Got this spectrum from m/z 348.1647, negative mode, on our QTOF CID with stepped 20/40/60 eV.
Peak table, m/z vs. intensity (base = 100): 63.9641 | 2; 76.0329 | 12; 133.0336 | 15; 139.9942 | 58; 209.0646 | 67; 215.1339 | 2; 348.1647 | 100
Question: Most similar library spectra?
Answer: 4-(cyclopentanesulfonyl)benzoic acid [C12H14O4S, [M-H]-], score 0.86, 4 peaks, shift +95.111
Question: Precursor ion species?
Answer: [M-H]-
Question: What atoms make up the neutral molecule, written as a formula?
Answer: C19H27NO3S
Question: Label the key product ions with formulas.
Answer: 209.0646 C11H13O2S-, 139.9942 C6H4O2S-, 133.0336 C5H9O2S-, 76.0329 C6H4-
Question: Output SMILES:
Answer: CC1(NC(=O)c2ccc(S(=O)(=O)C3CCCC3)cc2)CCCCC1
